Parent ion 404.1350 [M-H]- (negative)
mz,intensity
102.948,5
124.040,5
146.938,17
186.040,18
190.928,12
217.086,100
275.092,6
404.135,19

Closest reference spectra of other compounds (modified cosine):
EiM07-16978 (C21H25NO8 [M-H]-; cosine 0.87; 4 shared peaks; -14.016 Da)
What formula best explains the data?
C20H23NO8
Which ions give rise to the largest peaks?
217.086 C13H13O3-, 186.040 C7H8NO5-, 124.040 C6H6NO2-
2D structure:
CCCc1cc(=O)oc2c(C)c(OCC(=O)NC(CCC(=O)O)C(=O)O)ccc12
Best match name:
EiM07-16914
Instrument:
Orbitrap ID-X
CE:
20% (normalized)
